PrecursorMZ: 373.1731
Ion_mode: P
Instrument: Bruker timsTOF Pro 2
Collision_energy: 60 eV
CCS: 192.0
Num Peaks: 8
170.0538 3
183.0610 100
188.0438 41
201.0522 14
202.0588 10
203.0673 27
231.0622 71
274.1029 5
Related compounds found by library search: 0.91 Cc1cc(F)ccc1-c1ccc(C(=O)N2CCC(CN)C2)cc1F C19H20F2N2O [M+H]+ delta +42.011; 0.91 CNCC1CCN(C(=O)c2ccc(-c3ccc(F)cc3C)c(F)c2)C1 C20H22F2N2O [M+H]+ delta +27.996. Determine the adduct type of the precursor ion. [M+H]+. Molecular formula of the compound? C21H22F2N2O2. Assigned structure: Cc1cc(F)ccc1-c1ccc(C(=O)N2CCNC(=O)C2C(C)C)cc1F.
